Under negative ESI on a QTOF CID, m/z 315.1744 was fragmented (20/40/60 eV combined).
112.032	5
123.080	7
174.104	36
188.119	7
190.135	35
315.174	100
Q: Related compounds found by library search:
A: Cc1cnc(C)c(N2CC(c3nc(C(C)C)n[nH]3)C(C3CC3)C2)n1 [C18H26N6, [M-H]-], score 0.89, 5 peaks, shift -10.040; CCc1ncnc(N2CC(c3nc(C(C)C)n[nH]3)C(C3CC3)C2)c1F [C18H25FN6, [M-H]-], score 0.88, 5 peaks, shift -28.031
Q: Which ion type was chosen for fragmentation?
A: [M-H]-
Q: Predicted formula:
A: C16H21FN6
Q: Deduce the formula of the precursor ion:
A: C16H20FN6-
Q: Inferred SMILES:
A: CC(C)c1n[nH]c(C2CN(c3cc(F)ncn3)CC2C2CC2)n1
